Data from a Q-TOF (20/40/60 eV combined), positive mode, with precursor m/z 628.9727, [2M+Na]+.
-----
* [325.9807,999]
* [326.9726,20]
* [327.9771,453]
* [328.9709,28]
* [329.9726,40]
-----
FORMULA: C10H10ClN3O2S2
PRECURSOR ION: C20H20Cl2N6NaO4S4+
